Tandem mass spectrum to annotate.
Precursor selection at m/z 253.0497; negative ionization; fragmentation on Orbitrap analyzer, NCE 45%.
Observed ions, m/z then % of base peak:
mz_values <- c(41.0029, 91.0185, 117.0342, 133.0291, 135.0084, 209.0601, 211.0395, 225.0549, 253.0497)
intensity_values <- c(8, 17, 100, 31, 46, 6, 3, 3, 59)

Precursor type [M-H]-; M(neutral) = 253.0497 + 1.0073 = 254.0570 Da.
At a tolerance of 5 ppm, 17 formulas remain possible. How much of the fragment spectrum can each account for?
C9H11N4O3P +0.4 ppm, 96%
C8H7FN6O3 +2.4 ppm, 96%
C13H12F2OS -2.8 ppm, 83%
C15H10O4 -3.7 ppm, 100%
C6H12FN4O4P -4.1 ppm, 100%
Parsimony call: C15H10O4 (-3.7 ppm, RDBE 11) beats C6H12FN4O4P, which covers the fragments equally but needs more heteroatom kinds.
Breaking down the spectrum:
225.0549 C14H9O3-, loss of carbon monoxide (CO)
209.0601 C14H9O2-, loss of CO2
133.0291 C8H5O2-, loss of C7H4O2
117.0342 C8H5O-, loss of C7H4O3
91.0185 C6H3O-, loss of C9H6O3
Fragment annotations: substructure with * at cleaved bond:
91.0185 *c1ccc(O)cc1
Structure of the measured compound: 4',5-Dihydroxyflavone, C15H10O4, O=c1cc(-c2ccc(O)cc2)oc2cccc(O)c12.
Likely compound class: Flavonoids / Flavones
